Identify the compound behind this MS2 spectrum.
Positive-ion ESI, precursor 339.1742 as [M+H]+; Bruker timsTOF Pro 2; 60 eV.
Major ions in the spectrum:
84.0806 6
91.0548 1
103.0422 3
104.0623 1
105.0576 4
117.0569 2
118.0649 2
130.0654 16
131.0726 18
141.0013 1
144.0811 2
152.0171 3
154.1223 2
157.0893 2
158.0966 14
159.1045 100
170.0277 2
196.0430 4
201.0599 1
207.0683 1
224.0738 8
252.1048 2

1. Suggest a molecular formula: C17H26N2O3S
2. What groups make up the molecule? amide; aniline nitrogen; benzene ring; piperidine
3. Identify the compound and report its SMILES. CCS(=O)(=O)c1ccc(N2CCCC(NC(=O)C(C)C)C2)cc1
4. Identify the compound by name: N-{1-[4-(ethanesulfonyl)phenyl]piperidin-3-yl}-2-methylpropanamide
